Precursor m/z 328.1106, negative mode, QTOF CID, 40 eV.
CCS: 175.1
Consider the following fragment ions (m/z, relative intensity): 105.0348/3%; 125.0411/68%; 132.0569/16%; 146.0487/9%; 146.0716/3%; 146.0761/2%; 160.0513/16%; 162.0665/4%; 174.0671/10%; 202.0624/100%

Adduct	[M-H]-
Formula	C17H16FN3O3
Smiles	C(Oc1cc(C)ccc1F)C(=O)N1CC(=O)Nc2c(C)ccnc21
